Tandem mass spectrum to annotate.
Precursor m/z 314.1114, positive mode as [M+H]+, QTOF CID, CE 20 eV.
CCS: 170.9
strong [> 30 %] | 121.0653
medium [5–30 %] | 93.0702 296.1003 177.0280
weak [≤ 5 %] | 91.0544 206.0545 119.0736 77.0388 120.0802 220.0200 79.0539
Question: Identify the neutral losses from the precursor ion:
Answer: H2O (water) to 296.1003
Question: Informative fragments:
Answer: 91.0544 = benzyl/tropylium; 77.0388 = phenyl
Question: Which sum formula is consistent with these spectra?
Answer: C14H14F3N3O2
Question: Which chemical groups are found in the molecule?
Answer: amide; alcohol; benzene ring; pyrazole; trifluoromethyl
Question: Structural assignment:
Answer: Cc1c(C(F)(F)F)n[nH]c1C(=O)NCc1ccc(CO)cc1
